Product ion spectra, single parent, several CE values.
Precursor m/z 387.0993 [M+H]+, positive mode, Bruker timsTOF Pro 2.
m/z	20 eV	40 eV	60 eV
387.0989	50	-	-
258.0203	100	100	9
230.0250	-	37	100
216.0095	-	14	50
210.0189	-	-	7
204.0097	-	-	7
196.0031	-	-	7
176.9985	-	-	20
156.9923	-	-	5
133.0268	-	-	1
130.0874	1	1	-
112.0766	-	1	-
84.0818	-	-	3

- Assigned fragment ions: 258.0203 C11H7F3NOS+
- Give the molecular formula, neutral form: C17H17F3N2O3S
- SMILES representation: CC1(C(=O)O)CCN(C(=O)CCc2nc3cc(C(F)(F)F)ccc3s2)C1
